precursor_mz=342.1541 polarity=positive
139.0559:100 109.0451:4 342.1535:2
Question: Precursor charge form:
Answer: [M+H]+
Question: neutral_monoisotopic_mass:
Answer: 341.1461
Question: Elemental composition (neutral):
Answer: C17H24FNO3S
Question: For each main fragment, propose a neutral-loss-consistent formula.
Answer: 139.0559 C8H8FO+; 109.0451 C7H6F+
Question: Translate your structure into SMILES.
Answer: COc1ccc(F)cc1CS(=O)CC(=O)NCC1CCCCC1
Question: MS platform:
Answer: Bruker timsTOF Pro 2
Question: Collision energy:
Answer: 20 eV
Question: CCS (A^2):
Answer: 178.7
